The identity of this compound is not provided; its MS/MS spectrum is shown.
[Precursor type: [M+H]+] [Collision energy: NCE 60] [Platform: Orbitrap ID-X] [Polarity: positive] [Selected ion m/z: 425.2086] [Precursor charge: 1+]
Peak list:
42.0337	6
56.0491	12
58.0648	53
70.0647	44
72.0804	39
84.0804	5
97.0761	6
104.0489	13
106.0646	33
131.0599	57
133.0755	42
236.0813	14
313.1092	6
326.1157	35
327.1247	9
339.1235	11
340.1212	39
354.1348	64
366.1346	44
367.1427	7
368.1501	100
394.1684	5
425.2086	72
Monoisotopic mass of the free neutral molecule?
424.2012
Formula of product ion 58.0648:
C3H8N+
Precursor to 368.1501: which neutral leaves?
C3H7N
What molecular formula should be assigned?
C25H24N6O
Substructures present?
phenol; tertiary amine; aniline nitrogen; benzene ring; piperazine; imidazole
Compound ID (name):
Pibenzimol
Predicted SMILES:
CN1CCN(c2ccc3nc(-c4ccc5nc(-c6ccc(O)cc6)[nH]c5c4)[nH]c3c2)CC1
